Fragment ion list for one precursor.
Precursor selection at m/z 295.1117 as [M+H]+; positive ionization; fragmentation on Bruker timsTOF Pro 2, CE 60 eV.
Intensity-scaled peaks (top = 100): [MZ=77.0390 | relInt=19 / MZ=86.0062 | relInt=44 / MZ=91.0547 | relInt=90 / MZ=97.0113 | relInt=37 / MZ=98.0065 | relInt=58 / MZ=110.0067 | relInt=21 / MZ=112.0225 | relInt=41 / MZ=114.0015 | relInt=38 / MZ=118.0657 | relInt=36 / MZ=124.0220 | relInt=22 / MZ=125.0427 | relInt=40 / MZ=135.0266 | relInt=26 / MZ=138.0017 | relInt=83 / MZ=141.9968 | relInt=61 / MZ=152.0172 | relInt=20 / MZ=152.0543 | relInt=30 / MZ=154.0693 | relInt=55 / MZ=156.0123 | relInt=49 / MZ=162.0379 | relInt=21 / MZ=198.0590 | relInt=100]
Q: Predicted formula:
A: C14H18N2O3S
Q: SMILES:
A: O=C1CC(COC(=O)c2scnc2C2CCCC2)CN1
